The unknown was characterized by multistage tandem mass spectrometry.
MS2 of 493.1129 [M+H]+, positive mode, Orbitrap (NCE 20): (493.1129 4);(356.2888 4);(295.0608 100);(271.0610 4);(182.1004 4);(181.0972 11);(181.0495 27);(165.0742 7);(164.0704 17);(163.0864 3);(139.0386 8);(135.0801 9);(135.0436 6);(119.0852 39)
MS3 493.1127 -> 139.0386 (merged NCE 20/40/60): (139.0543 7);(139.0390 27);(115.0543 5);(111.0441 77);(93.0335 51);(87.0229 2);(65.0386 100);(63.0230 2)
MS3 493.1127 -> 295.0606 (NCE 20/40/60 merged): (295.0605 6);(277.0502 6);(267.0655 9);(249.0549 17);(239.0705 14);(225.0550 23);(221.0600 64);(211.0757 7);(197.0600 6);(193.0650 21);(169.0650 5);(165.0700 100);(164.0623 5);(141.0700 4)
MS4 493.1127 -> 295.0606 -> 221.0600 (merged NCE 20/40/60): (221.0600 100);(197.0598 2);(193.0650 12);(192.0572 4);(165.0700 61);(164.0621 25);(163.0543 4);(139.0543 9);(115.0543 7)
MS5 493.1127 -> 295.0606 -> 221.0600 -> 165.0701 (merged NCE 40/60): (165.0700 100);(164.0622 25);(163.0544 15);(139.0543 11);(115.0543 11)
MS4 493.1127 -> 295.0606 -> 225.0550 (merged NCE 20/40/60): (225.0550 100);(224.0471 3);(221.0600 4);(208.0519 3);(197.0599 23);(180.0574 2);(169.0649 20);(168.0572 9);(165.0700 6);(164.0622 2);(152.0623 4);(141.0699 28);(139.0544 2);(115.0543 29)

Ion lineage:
C26H21O10+ -(C9H10O5)-> C17H11O5+ -(C2H2O3)-> C15H9O2+ -(C2O2)-> C13H9+
C26H21O10+ -(C9H10O5)-> C17H11O5+ -(C3H2O2)-> C14H9O3+
FORMULA: C26H20O10
NP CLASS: Shikimates and Phenylpropanoids; Lignans
SMILES: O=C(C=Cc1ccc(O)c2oc(-c3ccc(O)c(O)c3)cc12)OC(Cc1ccc(O)c(O)c1)C(=O)O
NAME: Salvianolic acid C
MAIN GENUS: Salvia
